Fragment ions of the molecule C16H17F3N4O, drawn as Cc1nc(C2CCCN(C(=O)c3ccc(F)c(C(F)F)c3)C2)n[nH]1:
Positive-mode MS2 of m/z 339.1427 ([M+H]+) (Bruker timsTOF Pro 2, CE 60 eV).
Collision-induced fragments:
+++ (above 30% of base peak)	173.023 [C8H4F3O+] 145.027 [C7H4F3+]
++ (5-30%)	127.036 [C7H5F2+] 125.020
+ (below 5%)	155.031 [C8H5F2O+] 95.030
